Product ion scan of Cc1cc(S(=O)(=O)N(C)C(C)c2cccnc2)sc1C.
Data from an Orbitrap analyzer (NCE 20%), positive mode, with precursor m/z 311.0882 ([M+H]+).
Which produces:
{"productMz": [106.0647, 108.0804, 121.0757, 135.0912, 136.0991, 311.0883], "intensity": [6, 17, 9, 4, 4, 100], "assignment": ["C7H8N+", "C7H10N+", "C7H9N2+", "C8H11N2+", "C8H12N2+", "C14H19N2O2S2+"]}
